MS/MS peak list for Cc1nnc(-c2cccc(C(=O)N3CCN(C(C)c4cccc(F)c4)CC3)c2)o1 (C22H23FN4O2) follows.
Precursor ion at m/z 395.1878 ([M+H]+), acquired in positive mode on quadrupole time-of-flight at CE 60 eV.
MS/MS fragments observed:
Tall, above 30% of base peak	90.034 [C6H4N+] / 103.055 [C8H7+] / 118.029 [C7H4NO+] / 123.061 [C8H8F+] / 159.056 [C9H7N2O+] / 187.051 [C10H7N2O2+]
Medium, 5-30%	77.039 [C6H5+] / 145.040 [C8H5N2O+]
Short, below 5%	97.045 [C6H6F+] / 102.046 / 117.045 [C7H5N2+] / 130.041 / 146.024 / 146.035
CCS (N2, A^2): 201.0
